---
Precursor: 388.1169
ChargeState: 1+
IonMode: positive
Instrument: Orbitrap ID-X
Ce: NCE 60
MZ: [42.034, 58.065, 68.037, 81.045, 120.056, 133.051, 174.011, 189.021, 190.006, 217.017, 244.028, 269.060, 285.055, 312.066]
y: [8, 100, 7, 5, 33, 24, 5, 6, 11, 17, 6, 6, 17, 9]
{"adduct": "[M+H]+", "neutral_mass": "387.1098", "formula": "C18H18ClN5O3", "groups": "amide; alcohol; benzene ring; pyrazole; aryl chloride", "smiles": "CC(CO)NC(=O)c1cc(-c2ccc(Cl)cc2)nn(-c2cnn(C)c2)c1=O"}
